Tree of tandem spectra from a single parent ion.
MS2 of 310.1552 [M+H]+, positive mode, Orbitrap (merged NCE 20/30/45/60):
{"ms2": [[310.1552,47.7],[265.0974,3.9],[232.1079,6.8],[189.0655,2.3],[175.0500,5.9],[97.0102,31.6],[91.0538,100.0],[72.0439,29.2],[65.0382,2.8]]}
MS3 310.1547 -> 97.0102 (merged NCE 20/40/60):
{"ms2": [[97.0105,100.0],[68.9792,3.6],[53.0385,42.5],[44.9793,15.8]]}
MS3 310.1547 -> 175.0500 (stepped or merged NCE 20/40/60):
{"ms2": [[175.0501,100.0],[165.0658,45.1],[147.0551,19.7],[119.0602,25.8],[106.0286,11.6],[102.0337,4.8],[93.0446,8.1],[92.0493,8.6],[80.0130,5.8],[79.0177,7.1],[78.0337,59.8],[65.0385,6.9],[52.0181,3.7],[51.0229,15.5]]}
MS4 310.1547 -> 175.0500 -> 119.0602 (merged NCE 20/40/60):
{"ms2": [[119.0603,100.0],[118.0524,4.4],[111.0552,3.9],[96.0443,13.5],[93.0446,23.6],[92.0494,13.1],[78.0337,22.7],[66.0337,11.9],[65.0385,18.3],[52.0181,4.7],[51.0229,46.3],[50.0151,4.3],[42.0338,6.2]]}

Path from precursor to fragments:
C18H20N3O2+ -(C9H13N)-> C9H7N2O2+ -(C2O2)-> C7H7N2+
{"formula": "C18H19N3O2", "smiles": "Cc1nc2c(O)cc(C(=O)N(C)C)cc2n1Cc1ccccc1"}
